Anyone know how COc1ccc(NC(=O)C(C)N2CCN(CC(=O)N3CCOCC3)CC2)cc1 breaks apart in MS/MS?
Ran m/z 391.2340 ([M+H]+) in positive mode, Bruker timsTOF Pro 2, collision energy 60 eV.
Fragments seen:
+ (below 5%): 150.092 / 211.132
++ (5-30%): 82.066 / 83.061 / 84.081 / 96.081 / 100.076 / 110.084 / 111.092 / 240.172
+++ (above 30% of base peak): 97.077 / 98.084 / 112.100 / 125.108
CCS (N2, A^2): 202.2
